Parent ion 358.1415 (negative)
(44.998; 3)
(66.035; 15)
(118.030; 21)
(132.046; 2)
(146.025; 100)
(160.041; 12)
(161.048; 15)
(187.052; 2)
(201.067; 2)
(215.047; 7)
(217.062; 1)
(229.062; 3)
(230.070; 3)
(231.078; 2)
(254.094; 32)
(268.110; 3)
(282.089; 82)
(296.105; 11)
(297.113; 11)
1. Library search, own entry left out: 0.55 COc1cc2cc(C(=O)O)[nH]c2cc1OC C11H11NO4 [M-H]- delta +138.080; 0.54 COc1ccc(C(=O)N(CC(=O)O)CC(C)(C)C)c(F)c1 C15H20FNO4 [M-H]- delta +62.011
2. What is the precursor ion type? [M+HCOO]-
3. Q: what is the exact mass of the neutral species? 313.1426
4. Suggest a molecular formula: C17H19N3O3
5. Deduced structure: COc1cc2cc(C(=O)NCCn3cccc3)[nH]c2cc1OC
6. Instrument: Orbitrap ID-X
7. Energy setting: 60% (normalized)
